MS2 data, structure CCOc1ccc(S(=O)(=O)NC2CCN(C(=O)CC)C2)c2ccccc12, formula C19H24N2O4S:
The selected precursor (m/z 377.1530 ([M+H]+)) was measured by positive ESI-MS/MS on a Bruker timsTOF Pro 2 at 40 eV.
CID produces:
Mass | 115.055 | 131.050 | 143.050 | 159.045 | 171.081 | 187.076 | 235.043
Abundance | 8 | 6 | 49 | 100 | 84 | 24 | 2
annotation | C9H7+ | - | C10H7O+ | - | C12H11O+ | - | C12H11O3S+
